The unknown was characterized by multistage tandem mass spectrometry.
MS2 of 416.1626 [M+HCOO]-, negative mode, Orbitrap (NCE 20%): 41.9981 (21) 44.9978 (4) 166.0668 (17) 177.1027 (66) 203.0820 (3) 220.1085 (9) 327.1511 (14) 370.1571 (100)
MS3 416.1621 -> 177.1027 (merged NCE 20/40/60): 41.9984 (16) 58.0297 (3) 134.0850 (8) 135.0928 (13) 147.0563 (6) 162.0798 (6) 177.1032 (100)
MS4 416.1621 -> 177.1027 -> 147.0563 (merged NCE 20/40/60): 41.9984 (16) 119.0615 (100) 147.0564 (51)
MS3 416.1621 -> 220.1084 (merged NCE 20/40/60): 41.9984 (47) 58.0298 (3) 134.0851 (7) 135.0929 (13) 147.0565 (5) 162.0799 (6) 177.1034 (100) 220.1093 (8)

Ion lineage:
C21H23FN3O5- -(C11H10FNO4)-> C10H13N2O- -(C2H6)-> C8H7N2O-
C21H23FN3O5- -(C10H9FO3)-> C11H14N3O2-
{"formula": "C20H22FN3O3", "name": "N-(4-{[(6-fluoro-3,4-dihydro-2H-1-benzopyran-3-yl)carbamoyl]amino}-2,6-dimethylphenyl)acetamide", "smiles": "CC(=O)Nc1c(C)cc(NC(=O)NC2COc3ccc(F)cc3C2)cc1C"}
